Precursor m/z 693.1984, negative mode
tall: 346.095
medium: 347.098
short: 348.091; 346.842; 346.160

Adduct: [2M-H]-
Formula: C17H18ClN3O3
Instrument: Bruker timsTOF Pro 2
Collision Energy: 20 eV
Ccs: 264.9
